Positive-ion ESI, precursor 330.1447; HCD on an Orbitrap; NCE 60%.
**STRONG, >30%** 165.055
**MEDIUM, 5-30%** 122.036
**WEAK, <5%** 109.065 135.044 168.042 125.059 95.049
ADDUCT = [M+H]+
NEUTRAL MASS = 329.1376
FORMULA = C17H19N3O4
SMILES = COc1ccc(C(=O)N2CCC(Oc3ncccn3)C2)c(OC)c1
